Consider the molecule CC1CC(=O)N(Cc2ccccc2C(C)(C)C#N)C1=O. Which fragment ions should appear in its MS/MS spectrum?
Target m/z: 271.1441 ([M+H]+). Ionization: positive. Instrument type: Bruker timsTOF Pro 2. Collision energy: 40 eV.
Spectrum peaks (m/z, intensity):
131.086 1000; 158.097 713; 143.074 597; 91.055 552; 117.063 227; 115.055 211; 129.070 143; 116.063 141; 116.050 77; 98.061 75; 141.071 75; 142.066 68; 157.090 47; 103.055 26; 69.033 24.
